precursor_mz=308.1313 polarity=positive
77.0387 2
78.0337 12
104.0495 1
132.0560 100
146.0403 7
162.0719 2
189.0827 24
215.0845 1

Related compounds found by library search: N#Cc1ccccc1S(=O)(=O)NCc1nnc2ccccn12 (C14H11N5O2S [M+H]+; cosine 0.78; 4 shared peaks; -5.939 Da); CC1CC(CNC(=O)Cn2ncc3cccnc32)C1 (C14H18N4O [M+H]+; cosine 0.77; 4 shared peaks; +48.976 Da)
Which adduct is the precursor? [M+H]+
Neutral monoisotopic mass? 307.1233
MolecularFormula: C17H14FN5
Q: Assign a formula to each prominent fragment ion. 189.0827 C11H10FN2+; 146.0403 C9H5FN+; 132.0560 C7H6N3+
Common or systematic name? 7-fluoro-N-methyl-N-({[1,2,4]triazolo[4,3-a]pyridin-3-yl}methyl)quinolin-2-amine
Propose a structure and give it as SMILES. CN(Cc1nnc2ccccn12)c1ccc2ccc(F)cc2n1
MS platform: Bruker timsTOF Pro 2
CE: 40 eV
Collision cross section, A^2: 167.9
